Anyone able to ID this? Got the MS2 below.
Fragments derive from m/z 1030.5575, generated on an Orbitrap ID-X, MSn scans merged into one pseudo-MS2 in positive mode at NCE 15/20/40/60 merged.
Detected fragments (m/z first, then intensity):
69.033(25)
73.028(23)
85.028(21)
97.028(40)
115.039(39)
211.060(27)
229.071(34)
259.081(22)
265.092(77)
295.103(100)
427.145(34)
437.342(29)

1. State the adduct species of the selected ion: [M+NH4]+
2. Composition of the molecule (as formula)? C51H80O20
3. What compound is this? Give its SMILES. C=C1CCC2(C(=O)O)CCC3(C)C(=CCC4C5(C)CCC(OC6OC(COC7OCC(O)C(OC8OCC(O)C(O)C8O)C7O)C(OC7OCC(O)C(O)C7O)C(O)C6O)C(C)(C)C5CCC43C)C2C1C
